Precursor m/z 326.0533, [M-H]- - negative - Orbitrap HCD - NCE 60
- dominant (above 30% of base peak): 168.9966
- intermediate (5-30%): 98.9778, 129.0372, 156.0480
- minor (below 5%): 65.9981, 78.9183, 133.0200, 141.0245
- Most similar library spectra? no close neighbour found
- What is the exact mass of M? 327.0608
- Molecular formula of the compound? C14H15ClFN3OS
- Formula, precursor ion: C14H14ClFN3OS-
- Which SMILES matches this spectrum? O=C(c1sc(Nc2ccc(F)c(Cl)c2)nc1N)C(C)(C)C
